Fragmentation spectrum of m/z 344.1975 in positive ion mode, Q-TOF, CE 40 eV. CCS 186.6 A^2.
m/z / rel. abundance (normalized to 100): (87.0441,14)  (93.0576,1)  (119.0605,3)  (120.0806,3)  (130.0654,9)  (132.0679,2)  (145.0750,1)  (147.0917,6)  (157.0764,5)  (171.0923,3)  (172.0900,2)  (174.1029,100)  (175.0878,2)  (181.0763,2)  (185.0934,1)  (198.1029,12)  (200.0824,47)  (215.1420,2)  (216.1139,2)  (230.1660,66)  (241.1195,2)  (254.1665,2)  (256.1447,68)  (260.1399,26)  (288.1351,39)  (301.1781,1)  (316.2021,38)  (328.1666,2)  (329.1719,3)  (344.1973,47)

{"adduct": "[M+H]+", "neutral_losses": "C4H8 (butene) to 288.1351; C4H8O2 (C4H8O2) to 256.1447", "formula": "C19H25N3O3", "smiles": "Cc1c(C(C)(C)C)nn(-c2ccccc2)c1NC(=O)C1COCCO1"}
